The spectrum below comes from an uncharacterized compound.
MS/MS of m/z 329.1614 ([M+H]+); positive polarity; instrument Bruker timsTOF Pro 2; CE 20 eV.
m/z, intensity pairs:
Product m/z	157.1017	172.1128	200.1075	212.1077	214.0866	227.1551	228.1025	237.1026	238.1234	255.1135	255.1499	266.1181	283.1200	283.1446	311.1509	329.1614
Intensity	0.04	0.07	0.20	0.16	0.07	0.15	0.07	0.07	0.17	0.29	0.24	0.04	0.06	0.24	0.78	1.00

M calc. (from [M+H]+): 329.1614 - 1.0073 = 328.1541 Da
Of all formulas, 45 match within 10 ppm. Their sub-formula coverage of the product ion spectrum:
C10H26ClN6O2P -0.7 ppm, 89%
C9H22ClFN8O2 +0.9 ppm, 94%
C17H20N4O3 +1.8 ppm, 100%
C9H24N6O5S +3.8 ppm, 96%
C11H21N8O2P +4.9 ppm, 94%
A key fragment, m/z 172.1128, matches C12H14N+ derived from C17H20N4O3 and has no counterpart in C9H24N6O5S.
Of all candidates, C17H20N4O3 explains the product ions best (+1.8 ppm, RDBE 10).
Given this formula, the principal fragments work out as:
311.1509 C17H19N4O2+, loss of water (H2O)
283.1200 C15H15N4O2+, loss of C2H6O
214.0866 C13H12NO2+, loss of C4H9N3O
200.1075 C13H14NO+, loss of C4H7N3O2
172.1128 C12H14N+, loss of C5H7N3O3
157.1017 C12H13+, loss of C5H8N4O3
Substructure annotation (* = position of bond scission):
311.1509 *C(=O)c1ccc2c(c1)C(CNC(=O)c1cnnn1CC)CCC2
283.1200 *C(=O)c1ccc2c(c1)C(CNC(=O)c1cnnn1*)CCC2
214.0866 *C(=O)NCC1CCCc2ccc(C(*)=O)cc21
Answer: C17H20N4O3, CCn1nncc1C(=O)NCC1CCCc2ccc(C(=O)O)cc21
